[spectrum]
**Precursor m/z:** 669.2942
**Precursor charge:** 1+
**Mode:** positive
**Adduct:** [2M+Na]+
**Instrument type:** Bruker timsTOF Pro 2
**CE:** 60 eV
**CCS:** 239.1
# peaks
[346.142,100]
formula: C20H21NO3
